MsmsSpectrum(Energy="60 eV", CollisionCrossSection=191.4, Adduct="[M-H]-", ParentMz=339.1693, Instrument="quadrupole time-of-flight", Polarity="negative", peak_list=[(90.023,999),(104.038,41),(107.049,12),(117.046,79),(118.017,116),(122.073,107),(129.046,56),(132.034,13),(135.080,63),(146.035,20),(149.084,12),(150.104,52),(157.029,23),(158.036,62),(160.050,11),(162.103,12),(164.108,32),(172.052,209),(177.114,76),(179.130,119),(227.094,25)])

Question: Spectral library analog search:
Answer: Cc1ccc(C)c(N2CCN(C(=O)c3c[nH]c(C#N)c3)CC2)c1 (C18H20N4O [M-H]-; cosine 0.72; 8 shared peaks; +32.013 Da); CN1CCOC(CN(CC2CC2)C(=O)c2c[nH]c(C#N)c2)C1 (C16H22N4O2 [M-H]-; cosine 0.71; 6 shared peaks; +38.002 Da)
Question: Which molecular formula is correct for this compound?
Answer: C16H20N8O
Question: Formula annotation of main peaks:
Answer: 179.130 C9H15N4-, 177.114 C9H13N4-, 172.052 C9H6N3O-, 158.036 C8H4N3O-, 150.104 C8H12N3-, 122.073 C6H8N3-, 117.046 C7H5N2-, 90.023 C5H2N2-
Question: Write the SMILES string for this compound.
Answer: c1(C(=O)N2CCC(c3n[nH]c(CC)n3)CC2)cnc2c(c1)nnn2C
